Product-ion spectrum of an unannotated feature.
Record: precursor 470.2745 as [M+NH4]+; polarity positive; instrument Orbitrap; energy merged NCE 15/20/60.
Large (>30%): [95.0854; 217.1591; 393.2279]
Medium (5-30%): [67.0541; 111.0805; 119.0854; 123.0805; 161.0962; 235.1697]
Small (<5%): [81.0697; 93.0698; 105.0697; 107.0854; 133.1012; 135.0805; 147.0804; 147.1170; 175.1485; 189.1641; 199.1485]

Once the [M+NH4]+ adduct is accounted for, M = 470.2745 - 18.0338 = 452.2407 Da.
59 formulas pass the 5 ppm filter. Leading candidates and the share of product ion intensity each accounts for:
C24H36O8 -0.8 ppm, 100%
C21H28N10O2 +2.2 ppm, 100%
C25H40O3S2 -2.7 ppm, 100%
Equal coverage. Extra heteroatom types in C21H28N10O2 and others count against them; C24H36O8 stands (-0.8 ppm, RDBE 7).
What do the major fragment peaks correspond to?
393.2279 C22H33O6+, loss of C2H7NO2
217.1591 C15H21O+, loss of C9H19NO7
123.0805 C8H11O+, loss of C16H29NO7
95.0854 C7H11+, loss of C17H29NO8
67.0541 C5H7+, loss of C19H33NO8
Substructures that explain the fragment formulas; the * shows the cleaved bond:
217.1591 *C1CCC2(C)CC(=O)C(=C(C)C)CC2C1(*)C
67.0541 *CC(*)=C(C)C
With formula C24H36O8, the structure that explains the spectrum is CC(=O)OC(C)C(C)(O)C(=O)OC1CCC2(C)CC(=O)C(=C(C)C)CC2C1(C)OC(C)=O.
What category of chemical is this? Sesquiterpenoids
